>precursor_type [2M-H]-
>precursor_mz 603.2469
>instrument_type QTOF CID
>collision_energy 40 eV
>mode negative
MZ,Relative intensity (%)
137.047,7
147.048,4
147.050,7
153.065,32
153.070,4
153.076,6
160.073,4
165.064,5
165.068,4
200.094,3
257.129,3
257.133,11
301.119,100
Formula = C16H18N2O4
Smiles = Cc1noc(C)c1C(=O)N(C)C(Cc1ccccc1)C(=O)O
